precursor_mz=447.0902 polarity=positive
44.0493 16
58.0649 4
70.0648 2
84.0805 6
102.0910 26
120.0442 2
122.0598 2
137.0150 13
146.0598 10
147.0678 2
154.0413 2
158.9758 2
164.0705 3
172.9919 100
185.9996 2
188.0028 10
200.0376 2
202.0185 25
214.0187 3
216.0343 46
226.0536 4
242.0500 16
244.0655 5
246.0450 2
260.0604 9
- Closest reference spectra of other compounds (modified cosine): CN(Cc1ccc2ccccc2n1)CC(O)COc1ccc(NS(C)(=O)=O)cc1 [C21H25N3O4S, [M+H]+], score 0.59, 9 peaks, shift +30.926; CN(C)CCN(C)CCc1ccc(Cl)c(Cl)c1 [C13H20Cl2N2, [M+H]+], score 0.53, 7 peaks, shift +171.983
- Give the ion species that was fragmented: [M+H]+
- MolecularFormula: C19H24Cl2N2O4S
- Can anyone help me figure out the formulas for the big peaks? 216.0343 C10H12Cl2N+; 172.9919 C8H7Cl2+; 102.0910 C5H12NO+
- Deduced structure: CN(CCc1ccc(Cl)c(Cl)c1)CC(O)COc1ccc(NS(C)(=O)=O)cc1
- Instrument: Orbitrap ID-X
- Energy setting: NCE 45
